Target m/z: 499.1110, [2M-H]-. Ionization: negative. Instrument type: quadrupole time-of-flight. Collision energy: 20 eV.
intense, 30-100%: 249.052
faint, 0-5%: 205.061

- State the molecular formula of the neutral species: C11H10N2O5
- Which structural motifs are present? carboxylic acid; amide; lactam; benzene ring
- Assigned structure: O=C(O)CNC(=O)c1ccc2c(c1)NC(=O)CO2
